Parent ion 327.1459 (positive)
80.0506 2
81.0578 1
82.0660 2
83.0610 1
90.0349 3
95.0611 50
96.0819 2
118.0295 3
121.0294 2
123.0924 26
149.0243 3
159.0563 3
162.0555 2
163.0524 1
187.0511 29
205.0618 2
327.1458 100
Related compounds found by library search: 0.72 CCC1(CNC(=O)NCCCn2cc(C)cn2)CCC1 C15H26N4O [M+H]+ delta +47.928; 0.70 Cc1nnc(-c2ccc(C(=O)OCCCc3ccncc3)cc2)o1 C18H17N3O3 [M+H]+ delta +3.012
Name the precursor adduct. [M+H]+
Elemental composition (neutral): C17H18N4O3
Top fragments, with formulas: 187.0511 C10H7N2O2+; 123.0924 C7H11N2+; 95.0611 C5H7N2+
Rings/DBs: 11
Notes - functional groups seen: ester, benzene ring, pyrazole
What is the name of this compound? 3-(1-methyl-1H-pyrazol-4-yl)propyl 3-(5-methyl-1,3,4-oxadiazol-2-yl)benzoate
Molecular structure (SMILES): Cc1nnc(-c2cccc(C(=O)OCCCc3cnn(C)c3)c2)o1
Instrument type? Bruker timsTOF Pro 2
Which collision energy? 20/40/60 eV combined
Collision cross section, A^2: 170.6
